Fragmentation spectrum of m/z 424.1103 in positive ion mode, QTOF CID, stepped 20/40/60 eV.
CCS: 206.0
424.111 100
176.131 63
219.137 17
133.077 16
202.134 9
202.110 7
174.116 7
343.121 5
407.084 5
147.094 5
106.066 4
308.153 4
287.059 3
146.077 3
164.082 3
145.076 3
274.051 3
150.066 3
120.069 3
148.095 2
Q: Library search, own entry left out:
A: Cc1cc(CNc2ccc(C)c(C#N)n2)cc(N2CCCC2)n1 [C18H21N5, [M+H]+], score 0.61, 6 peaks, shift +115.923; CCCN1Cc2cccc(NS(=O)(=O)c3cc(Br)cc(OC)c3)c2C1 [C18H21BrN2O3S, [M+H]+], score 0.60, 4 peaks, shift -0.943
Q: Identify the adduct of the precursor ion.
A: [M+H]+
Q: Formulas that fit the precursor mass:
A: C19H22ClN3O4S (+2.5 ppm), C25H14FN3O3 (+2.6 ppm), C17H25Cl2FN3O2P (-3.6 ppm), C11H23ClFN5O7S (+9.3 ppm), C15H23ClF4NO4P (+9.7 ppm); 222 CHNOPSFCl formulas within 10 ppm
Q: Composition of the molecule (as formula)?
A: C19H22ClN3O4S
Q: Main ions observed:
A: 202.134 C12H16N3+, 176.131 C11H16N2+, 133.077 C8H9N2+
Q: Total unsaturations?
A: 10
Q: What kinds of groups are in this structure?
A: amide; methoxy; aniline nitrogen; sulfonamide; benzene ring; piperidine; aryl chloride
Q: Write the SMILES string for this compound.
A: C1CCCN(c2ccc(NS(=O)(=O)c3ccc(OC)c(Cl)c3)c(C(N)=O)c2)C1
